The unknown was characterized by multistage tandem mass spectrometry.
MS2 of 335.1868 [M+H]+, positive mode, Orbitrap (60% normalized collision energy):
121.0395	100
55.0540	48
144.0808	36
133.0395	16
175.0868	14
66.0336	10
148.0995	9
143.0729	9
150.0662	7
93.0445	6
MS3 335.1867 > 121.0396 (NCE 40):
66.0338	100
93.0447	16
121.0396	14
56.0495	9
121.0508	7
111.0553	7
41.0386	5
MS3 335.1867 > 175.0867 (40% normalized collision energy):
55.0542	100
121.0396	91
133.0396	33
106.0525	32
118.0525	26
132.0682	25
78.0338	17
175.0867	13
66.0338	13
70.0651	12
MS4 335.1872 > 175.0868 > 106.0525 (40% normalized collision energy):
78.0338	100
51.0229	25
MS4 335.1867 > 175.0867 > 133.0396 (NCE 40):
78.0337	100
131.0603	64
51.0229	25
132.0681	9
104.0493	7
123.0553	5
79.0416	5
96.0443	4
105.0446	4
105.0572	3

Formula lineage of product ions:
C20H23N4O+ -(C14H18N2)-> C6H5N2O+
C20H23N4O+ -(C10H12N2)-> C10H11N2O+ -(C4H5O)-> C6H6N2+
C20H23N4O+ -(C10H12N2)-> C10H11N2O+ -(C3H6)-> C7H5N2O+
Question: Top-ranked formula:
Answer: C20H22N4O
Question: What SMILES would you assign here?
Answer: O=C(NCCc1c[nH]c2ccccc12)c1ccc(NCC2CC2)nc1
